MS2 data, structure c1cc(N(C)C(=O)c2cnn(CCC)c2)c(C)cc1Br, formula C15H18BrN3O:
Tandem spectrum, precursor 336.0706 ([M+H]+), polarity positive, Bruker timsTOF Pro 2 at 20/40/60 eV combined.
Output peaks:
high (>30%): 95.0249 [C4H3N2O+] / 137.0716 [C7H9N2O+] / 336.0708 [C15H19BrN3O+]
mid (5-30%): 119.0734 [C8H9N+] / 197.9919 [C8H9BrN+] / 225.9869 [C9H9BrNO+]
low (<5%): 118.0660 [C8H8N+] / 168.9656 [C7H6Br+] / 210.9640 [C8H6BrNO+] / 294.0237 [C12H13BrN3O+]
CCS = 167.9
